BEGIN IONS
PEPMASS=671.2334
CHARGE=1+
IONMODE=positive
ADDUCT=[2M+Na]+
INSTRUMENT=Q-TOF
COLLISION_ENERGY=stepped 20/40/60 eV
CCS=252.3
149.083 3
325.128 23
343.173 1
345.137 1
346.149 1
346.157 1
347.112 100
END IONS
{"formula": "C17H16N4O3", "precursor_ion": "C34H32N8NaO6+", "rdbe": "12", "smiles": "O=C(Cc1ccc2c(c1)OCCO2)NCc1nnc2ccccn12", "name": "2-(2,3-dihydro-1,4-benzodioxin-6-yl)-N-({[1,2,4]triazolo[4,3-a]pyridin-3-yl}methyl)acetamide"}
